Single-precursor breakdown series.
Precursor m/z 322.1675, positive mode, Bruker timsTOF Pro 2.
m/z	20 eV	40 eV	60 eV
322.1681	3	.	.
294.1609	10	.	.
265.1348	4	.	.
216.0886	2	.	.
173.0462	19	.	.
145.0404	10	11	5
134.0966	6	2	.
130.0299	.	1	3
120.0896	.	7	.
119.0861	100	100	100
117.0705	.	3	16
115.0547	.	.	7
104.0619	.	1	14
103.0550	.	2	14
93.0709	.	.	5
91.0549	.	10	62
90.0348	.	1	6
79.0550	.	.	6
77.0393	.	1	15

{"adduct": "[M+H]+", "fragments": "173.0462 C8H5N4O+; 119.0861 C9H11+; 117.0705 C9H9+; 104.0619 C8H8+; 103.0550 C8H7+; 91.0549 C7H7+; 77.0393 C6H5+", "formula": "C18H19N5O", "smiles": "Cc1ccc(CN(C)C(=O)c2ccc(-c3nnn[nH]3)cc2)c(C)c1", "name": "N-[(2,4-dimethylphenyl)methyl]-N-methyl-4-(1H-1,2,3,4-tetrazol-5-yl)benzamide"}
